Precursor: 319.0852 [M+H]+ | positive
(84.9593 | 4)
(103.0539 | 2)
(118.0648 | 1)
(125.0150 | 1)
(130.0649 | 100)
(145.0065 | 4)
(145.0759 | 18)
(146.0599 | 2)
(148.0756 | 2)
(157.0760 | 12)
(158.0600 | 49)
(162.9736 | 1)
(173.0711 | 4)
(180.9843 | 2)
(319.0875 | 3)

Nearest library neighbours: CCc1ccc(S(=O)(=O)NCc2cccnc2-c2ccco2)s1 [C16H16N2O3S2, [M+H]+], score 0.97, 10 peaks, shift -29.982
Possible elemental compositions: C17H10F4N2 (-0.3 ppm), C14H14N4O3S (-2.3 ppm), C8H19ClN4O5S (+4.6 ppm); 33 CHNOPSFCl formulas within 5 ppm
Anyone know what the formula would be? C14H14N4O3S
Elemental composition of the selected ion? C14H15N4O3S+
Exercise: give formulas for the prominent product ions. 173.0711 C10H9N2O+, 158.0600 C10H8NO+, 157.0760 C10H9N2+, 145.0759 C9H9N2+, 145.0065 C4H5N2O2S+, 130.0649 C9H8N+
How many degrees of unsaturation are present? 10
Substructures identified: sulfonamide, pyridine, furan, pyrazole
Please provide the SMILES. Cn1cc(S(=O)(=O)NCc2cccnc2-c2ccco2)cn1
Instrument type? Orbitrap ID-X
Collision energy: 45% (normalized)
